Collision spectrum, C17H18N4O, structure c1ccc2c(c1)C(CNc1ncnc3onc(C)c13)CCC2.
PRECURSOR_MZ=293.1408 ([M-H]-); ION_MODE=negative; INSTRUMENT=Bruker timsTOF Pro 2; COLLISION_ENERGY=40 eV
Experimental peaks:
strong (>30%): 161.0467 [C7H5N4O-] 149.0465 [C6H5N4O-] 106.0405 [C5H4N3-]
medium (5-30%): 147.0317 [C6H3N4O-] 122.0350 [C5H4N3O-]
weak (<5%): 121.0387 150.0451 135.0436 [C6H5N3O-] 78.0339
